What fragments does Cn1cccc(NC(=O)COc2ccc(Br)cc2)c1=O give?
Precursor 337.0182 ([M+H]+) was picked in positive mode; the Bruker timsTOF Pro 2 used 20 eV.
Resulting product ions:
[125.071,14][C6H9N2O+] [135.055,2][C7H7N2O+] [137.071,100][C7H9N2O+] [148.063,24][C8H8N2O+] [165.066,24][C8H9N2O2+] [184.960,3][C7H6BrO+] [240.090,3][C14H12N2O2+] [319.008,26][C14H12BrN2O2+] [337.019,31][C14H14BrN2O3+]
